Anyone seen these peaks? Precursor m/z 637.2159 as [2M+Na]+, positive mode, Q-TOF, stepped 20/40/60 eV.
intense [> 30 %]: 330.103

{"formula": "C15H15F2N3O2", "precursor_ion": "C30H30F4N6NaO4+"}
